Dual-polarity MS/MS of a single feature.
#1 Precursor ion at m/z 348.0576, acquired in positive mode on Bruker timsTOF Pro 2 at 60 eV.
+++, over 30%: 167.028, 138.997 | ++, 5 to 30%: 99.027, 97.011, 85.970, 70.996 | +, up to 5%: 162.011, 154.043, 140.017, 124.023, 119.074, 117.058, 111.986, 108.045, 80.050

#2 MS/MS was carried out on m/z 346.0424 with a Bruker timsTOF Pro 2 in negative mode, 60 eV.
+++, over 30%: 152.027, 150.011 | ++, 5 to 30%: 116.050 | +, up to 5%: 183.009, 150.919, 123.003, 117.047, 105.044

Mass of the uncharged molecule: 347.0503 from 348.0576 as [M+H]+; 347.0497 from 346.0424 as [M-H]-.
1. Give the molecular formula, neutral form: C16H14ClN3O2S
2. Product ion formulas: from the [M-H]- precursor, 152.027 C8H7ClN-, 150.011 C8H5ClN-, 123.003 C5H3N2S-, 116.050 C8H6N-
3. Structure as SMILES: O=C(Nc1nc(C2CC2)cs1)C(=O)N1CCc2cc(Cl)ccc21
